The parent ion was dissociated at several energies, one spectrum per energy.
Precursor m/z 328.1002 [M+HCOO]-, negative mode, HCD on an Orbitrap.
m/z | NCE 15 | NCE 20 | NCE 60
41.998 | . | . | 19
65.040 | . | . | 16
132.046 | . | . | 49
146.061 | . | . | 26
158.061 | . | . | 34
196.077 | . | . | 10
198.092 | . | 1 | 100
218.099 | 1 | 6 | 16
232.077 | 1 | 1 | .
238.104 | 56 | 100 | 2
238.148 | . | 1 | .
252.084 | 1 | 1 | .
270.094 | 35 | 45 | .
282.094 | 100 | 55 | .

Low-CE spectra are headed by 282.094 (C14H14F2NO3-); high-CE spectra are headed by 198.092 (C13H12NO-).
Question: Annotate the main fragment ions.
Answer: 282.094 C14H14F2NO3-, 270.094 C13H14F2NO3-, 238.104 C13H14F2NO-, 218.099 C13H13FNO-, 198.092 C13H12NO-, 158.061 C10H8NO-, 146.061 C9H8NO-, 132.046 C8H6NO-
Question: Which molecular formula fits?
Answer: C14H15F2NO3
Question: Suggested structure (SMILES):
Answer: c1(CC(=O)O)cccc(NC(=O)C2(C(C)(F)F)CC2)c1
